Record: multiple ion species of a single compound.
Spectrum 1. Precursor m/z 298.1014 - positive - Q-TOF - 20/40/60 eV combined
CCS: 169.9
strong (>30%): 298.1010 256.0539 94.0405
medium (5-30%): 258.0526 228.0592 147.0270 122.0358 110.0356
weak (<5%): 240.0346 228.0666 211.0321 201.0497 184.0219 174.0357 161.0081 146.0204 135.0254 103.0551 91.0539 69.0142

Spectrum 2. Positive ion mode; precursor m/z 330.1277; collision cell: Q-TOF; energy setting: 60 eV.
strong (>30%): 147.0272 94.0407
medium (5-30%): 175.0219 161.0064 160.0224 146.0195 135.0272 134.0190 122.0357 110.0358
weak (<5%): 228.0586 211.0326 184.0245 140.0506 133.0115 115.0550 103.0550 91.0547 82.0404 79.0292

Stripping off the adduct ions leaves 329.1203 from 298.1014 as [M+H-CH3OH]+; 329.1204 from 330.1277 as [M+H]+.
Molecular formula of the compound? C17H19N3O2S. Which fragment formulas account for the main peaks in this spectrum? from the [M+H]+ precursor, 175.0219 C10H7OS+, 147.0272 C9H7S+, 135.0272 C8H7S+, 110.0358 C4H4N3O+, 94.0407 C4H4N3+. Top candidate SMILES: c1cccc2sc(C(=O)Nc3ccnn3C(C)C)c(COC)c12.
